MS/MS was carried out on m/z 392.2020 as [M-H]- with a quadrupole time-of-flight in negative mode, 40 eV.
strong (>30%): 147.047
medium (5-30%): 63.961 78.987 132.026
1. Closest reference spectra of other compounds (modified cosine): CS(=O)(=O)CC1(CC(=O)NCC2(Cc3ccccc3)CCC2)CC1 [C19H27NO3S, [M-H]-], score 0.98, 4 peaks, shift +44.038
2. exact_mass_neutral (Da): 393.2086
3. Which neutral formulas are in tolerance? C20H28F5NO (+0.4 ppm), C20H31N3O3S (+1.7 ppm), C21H32NO4P (+6.1 ppm); 58 CHNOPSFCl formulas within 10 ppm
4. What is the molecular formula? C20H31N3O3S
5. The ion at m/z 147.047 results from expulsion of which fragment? C14H19N3O
6. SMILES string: CC(CNC(=O)CC1(CS(C)(=O)=O)CC1)N1CCN(c2ccccc2)CC1
